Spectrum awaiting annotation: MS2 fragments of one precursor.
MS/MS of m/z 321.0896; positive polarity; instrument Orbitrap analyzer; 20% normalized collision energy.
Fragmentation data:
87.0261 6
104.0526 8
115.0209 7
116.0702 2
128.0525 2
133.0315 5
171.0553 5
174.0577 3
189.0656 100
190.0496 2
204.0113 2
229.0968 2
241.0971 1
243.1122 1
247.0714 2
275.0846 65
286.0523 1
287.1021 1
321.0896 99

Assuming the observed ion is [M+H]+, M is 321.0896 - 1.0073 = 320.0823 Da.
Even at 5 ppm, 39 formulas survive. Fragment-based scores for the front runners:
C15H16N2O4S -2.4 ppm, 100%
C7H18ClFN6O3S -3.3 ppm, 100%
C8H22ClN4O3PS -4.8 ppm, 94%
Parsimony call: C15H16N2O4S (-2.4 ppm, RDBE 9) beats C7H18ClFN6O3S, which covers the fragments equally but needs more heteroatom kinds.
Interpreting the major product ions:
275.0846 C14H15N2O2S+, loss of formic acid (or H2O + CO) (CH2O2)
189.0656 C10H9N2O2+, loss of C5H8O2S
171.0553 C10H7N2O+, loss of C5H10O3S
133.0315 C5H9O2S+, loss of C10H8N2O2
115.0209 C5H7OS+, loss of C10H10N2O3
104.0526 C4H10NS+, loss of C11H7NO4
87.0261 C4H7S+, loss of C11H10N2O4
Annotated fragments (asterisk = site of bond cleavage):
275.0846 *C1NC(CN2C(=O)c3ccccc3C2=O)SC1(C)C
189.0656 *NC(*)CN1C(=O)c2ccccc2C1=O
133.0315 *SC(C)(C)C(*)C(=O)O
The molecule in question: 2-[(1,3-dioxo-1,3-dihydro-2H-isoindol-2-yl)methyl]-5,5-dimethyl-1,3-thiazolidine-4-carboxylic acid (C15H16N2O4S), SMILES CC1(C)SC(CN2C(=O)c3ccccc3C2=O)NC1C(=O)O.
